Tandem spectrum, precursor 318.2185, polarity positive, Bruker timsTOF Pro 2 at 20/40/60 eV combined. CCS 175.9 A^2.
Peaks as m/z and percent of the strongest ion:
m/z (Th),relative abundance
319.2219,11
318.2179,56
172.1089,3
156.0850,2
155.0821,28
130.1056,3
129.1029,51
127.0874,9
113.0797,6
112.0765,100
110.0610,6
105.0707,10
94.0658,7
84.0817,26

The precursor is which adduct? [M+H]+. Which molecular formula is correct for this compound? C18H27N3O2. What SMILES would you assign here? Cc1cccc(C(C)(C)CNC(=O)N2CCC(C(N)=O)CC2)c1.
